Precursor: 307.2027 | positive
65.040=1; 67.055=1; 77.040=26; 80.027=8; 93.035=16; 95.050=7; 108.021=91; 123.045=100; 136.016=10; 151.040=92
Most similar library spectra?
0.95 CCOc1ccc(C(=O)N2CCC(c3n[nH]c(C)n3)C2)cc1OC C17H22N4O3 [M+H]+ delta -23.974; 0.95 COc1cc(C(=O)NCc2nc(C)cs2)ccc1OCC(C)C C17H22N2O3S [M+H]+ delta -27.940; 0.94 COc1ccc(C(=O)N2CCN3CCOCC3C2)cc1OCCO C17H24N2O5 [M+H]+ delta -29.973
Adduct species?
[M+H]+
Molecular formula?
C17H26N2O3
Which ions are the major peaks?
151.040 C8H7O3+, 123.045 C7H7O2+, 95.050 C6H7O+, 93.035 C6H5O+, 80.027 C5H4O+, 77.040 C6H5+
Assigned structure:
CNCC1CCN(C(=O)c2ccc(OC(C)C)c(OC)c2)C1
What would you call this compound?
({1-[3-methoxy-4-(propan-2-yloxy)benzoyl]pyrrolidin-3-yl}methyl)(methyl)amine
Which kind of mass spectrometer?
Bruker timsTOF Pro 2
Which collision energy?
60 eV
